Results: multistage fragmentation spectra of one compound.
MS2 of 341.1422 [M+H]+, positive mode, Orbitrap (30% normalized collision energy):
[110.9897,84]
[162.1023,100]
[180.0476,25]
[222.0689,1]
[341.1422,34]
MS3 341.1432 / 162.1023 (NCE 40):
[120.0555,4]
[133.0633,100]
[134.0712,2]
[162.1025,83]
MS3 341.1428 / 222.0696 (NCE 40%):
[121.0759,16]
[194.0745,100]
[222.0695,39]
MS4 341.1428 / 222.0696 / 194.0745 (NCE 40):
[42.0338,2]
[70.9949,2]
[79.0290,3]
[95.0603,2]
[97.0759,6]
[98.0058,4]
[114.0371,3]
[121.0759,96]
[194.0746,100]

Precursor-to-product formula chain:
C18H21N4OS+, minus C9H9NOS gives C9H12N3+
Formula: C18H20N4OS
Smiles: CCCc1nc2cccnc2n1C1CCN(C(=O)c2ccsc2)C1
Name: 3-{2-PROPYL-3H-IMIDAZO[4,5-B]PYRIDIN-3-YL}-1-(THIOPHENE-3-CARBONYL)PYRROLIDINE
